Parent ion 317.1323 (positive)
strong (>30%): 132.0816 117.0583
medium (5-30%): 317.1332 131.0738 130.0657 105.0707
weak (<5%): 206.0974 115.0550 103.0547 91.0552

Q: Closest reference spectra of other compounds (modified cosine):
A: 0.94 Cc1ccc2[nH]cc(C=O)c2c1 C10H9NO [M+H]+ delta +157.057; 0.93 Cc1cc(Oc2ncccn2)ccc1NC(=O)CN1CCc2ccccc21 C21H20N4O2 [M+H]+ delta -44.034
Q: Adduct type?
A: [M+H]+
Q: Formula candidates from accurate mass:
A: C17H20N2O2S (+1.5 ppm), C8H21ClN6O5 (-3.7 ppm), C10H20F3N4O2P (-8.1 ppm); 52 CHNOPSFCl formulas within 10 ppm
Q: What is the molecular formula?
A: C17H20N2O2S
Q: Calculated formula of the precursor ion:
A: C17H21N2O2S+
Q: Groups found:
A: sulfone, secondary amine, aniline nitrogen, benzene ring
Q: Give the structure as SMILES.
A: CCS(=O)(=O)c1ccccc1NCc1ccc2c(c1)CNC2
Q: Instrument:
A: Bruker timsTOF Pro 2
Q: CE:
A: stepped 20/40/60 eV
Q: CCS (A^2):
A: 165.7
